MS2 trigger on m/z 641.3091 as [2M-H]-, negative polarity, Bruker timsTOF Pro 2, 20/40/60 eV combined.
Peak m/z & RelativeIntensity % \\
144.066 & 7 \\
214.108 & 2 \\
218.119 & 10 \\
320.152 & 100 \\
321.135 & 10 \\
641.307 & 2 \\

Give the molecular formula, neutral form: C17H23NO5. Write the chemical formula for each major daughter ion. 320.152 C17H22NO5-, 218.119 C13H16NO2-, 144.066 C6H10NO3-. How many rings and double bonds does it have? 7. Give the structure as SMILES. CC(C)(Cc1ccc(O)cc1)C(=O)N1CCOC(C)(C(=O)O)C1.
